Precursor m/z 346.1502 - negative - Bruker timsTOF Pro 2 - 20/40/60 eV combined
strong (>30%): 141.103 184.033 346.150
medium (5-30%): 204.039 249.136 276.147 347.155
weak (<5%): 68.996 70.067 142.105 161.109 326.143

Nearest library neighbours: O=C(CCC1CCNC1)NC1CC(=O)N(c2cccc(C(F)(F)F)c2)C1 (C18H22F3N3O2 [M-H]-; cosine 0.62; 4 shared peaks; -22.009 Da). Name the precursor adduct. [M-H]-. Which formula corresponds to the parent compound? C14H20F3N5O2. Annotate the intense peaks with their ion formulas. 276.147 C13H18N5O2-, 249.136 C12H17N4O2-, 204.039 C7H5F3N3O-, 184.033 C7H4F2N3O-, 141.103 C7H13N2O-. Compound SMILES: CC(=O)N1CCCN(C(=O)NC(c2cnn(C)c2)C(F)(F)F)CC1.
